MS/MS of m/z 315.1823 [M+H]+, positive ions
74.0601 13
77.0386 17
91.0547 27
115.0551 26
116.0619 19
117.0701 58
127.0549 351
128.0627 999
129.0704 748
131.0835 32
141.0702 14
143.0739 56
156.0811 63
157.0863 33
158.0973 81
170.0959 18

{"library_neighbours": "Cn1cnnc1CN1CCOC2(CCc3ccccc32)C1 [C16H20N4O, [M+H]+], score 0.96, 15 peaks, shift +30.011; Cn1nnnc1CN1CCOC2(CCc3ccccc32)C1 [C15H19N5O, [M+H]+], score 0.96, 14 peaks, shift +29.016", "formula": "C17H22N4O2", "fragments": "158.0973 C11H12N+; 157.0863 C6H11N3O2+; 156.0811 C11H10N+; 143.0739 C10H9N+; 129.0704 C10H9+; 128.0627 C10H8+; 127.0549 C10H7+; 117.0701 C9H9+", "diagnostic_ions": "91.0547 = benzyl/tropylium", "smiles": "CN(C)c1noc(CN2CCOC3(CCc4ccccc43)C2)n1", "instrument": "Bruker timsTOF Pro 2", "collision_energy": "60 eV", "ccs": "175.1"}
